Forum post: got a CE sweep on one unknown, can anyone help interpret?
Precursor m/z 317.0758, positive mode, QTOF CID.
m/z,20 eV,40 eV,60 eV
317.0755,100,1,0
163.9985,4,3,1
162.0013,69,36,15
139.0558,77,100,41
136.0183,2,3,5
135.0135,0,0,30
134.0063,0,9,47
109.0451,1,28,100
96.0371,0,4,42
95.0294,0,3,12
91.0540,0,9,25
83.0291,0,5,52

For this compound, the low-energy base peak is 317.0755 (C16H14FN2O2S+) and the high-energy base peak is 109.0451 (C7H6F+).
Q: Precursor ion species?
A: [M+H]+
Q: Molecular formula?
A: C16H13FN2O2S
Q: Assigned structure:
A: COc1cc(F)cc(CNC(=O)c2ccc3ncsc3c2)c1
